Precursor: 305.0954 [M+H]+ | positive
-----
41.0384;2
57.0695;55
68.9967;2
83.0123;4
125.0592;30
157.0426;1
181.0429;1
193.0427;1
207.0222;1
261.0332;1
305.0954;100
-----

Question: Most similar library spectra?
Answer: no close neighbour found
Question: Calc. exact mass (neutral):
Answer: 304.0882
Question: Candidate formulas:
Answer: C15H16N2O3S (-0.1 ppm), C9H15F3N2O6 (-0.3 ppm), C13H18F2N2S2 (+0.6 ppm), C10H11F3N6O2 (-4.7 ppm); 31 CHNOPSFCl formulas within 5 ppm
Question: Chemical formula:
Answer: C15H16N2O3S
Question: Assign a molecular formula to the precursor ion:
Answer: C15H17N2O3S+
Question: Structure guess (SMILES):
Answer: CCCCc1c(O)nc2sc3cc(OC)ccc3n2c1=O
Question: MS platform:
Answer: Orbitrap ID-X
Question: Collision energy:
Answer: merged NCE 20/45/60
